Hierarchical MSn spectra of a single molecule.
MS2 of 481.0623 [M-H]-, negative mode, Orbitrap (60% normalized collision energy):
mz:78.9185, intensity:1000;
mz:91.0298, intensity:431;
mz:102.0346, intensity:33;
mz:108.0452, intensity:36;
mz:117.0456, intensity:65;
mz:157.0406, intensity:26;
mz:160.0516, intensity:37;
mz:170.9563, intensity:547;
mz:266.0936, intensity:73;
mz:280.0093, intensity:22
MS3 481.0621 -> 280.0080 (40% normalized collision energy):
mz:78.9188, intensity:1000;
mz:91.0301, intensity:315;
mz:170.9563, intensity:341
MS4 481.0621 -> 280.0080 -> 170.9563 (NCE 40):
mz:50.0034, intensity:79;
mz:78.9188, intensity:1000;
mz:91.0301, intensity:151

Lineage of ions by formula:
C21H18BrN6O3- -(C10H7N3O2)-> C11H11BrN3O- -(C6H7NO)-> C5H4BrN2-
Empirical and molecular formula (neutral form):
C21H19BrN6O3
Any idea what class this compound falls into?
Amino acids, peptides, and analogues
Top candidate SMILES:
NC(=O)c1nn(CC(=O)N2C(C(=O)Nc3cccc(Br)n3)CC3CC32)c2ccccc12
Name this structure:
Complement factor D-IN-1
